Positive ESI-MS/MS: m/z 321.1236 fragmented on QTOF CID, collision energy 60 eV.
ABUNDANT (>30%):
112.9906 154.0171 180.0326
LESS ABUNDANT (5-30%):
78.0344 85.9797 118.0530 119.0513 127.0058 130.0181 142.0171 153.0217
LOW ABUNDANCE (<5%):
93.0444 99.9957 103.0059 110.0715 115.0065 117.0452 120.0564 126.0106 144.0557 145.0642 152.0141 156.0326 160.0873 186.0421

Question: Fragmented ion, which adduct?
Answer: [M+H]+
Question: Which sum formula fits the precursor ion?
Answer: C14H18ClN6O+
Question: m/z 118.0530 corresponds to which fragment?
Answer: C7H6N2+
Question: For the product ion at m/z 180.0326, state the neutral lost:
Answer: C6H11N3O
Question: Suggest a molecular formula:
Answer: C14H17ClN6O
Question: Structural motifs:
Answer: methoxy; aniline nitrogen; pyrrolidine; pyrimidine; aryl chloride
Question: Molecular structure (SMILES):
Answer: COC1CC(c2nc(C3CC3)n[nH]2)N(c2ncc(Cl)cn2)C1
